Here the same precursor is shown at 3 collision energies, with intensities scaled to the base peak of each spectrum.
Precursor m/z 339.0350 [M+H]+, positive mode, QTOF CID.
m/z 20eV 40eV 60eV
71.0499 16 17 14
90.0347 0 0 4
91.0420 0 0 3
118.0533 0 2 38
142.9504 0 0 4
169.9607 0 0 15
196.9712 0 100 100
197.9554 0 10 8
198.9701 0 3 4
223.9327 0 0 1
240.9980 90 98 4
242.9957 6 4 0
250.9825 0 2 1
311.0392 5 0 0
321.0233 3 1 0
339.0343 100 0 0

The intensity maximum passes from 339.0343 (C14H16BrN2O3+) at low energy to 196.9712 (C7H6BrN2+) at high energy.
Formula	C14H15BrN2O3
Smiles	O=C(Nc1cc(Br)ccc1C1=NCCO1)C1CCCO1
